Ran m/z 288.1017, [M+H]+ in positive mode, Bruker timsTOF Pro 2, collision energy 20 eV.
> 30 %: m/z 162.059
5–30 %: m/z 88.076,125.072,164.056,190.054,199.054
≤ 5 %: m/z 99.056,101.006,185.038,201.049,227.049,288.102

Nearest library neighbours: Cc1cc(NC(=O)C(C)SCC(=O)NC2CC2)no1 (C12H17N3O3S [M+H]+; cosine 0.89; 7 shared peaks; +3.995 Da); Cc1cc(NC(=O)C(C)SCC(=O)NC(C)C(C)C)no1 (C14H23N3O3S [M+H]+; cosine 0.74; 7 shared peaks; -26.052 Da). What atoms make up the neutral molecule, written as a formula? C11H17N3O4S. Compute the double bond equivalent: 5. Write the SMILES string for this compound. CON(C)C(=O)CSC(C)C(=O)Nc1cc(C)on1.
